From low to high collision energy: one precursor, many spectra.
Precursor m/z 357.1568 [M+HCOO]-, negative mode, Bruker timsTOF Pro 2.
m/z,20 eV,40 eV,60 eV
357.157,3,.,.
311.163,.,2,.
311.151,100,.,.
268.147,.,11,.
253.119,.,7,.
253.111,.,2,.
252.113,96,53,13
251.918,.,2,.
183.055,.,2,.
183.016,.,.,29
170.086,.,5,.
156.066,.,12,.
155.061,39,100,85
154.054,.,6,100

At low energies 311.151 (C17H19N4O2-) dominates the spectrum; 154.054 (C10H6N2-) does so at high energies.
1. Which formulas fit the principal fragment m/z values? 311.151 C17H19N4O2-, 268.147 C16H18N3O-, 252.113 C15H14N3O-, 155.061 C10H7N2-, 154.054 C10H6N2-
2. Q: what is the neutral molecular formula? C17H20N4O2
3. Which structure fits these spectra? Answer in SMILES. N#Cc1c(CN2CCCC(O)(CC(N)=O)C2)cn2ccccc12
